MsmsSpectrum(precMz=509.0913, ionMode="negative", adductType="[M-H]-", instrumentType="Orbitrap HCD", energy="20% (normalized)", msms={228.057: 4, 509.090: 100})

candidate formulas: C24H22ClF3N2O3S (-1.2 ppm), C16H21Cl2F5N6O3 (+2.6 ppm), C17H13F3N10O6 (+2.8 ppm), C21H21F6N2O2PS (+4.0 ppm), C14H29Cl2F4N4O3PS (-5.0 ppm); 304 CHNOPSFCl formulas within 5 ppm
formula: C24H22ClF3N2O3S
precursor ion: C24H21ClF3N2O3S-
groups: aniline nitrogen; sulfonamide; benzene ring; trifluoromethyl; aryl chloride
name: RTC-5
smiles: O=S(=O)(NCCCN1c2ccccc2CCc2ccc(Cl)cc21)c1ccc(OC(F)(F)F)cc1
